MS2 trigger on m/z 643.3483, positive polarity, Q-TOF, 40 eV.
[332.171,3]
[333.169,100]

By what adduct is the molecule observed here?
[2M+Na]+
Top-ranked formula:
C18H22N4O
Which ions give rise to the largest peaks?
333.169 C18H22N4NaO+
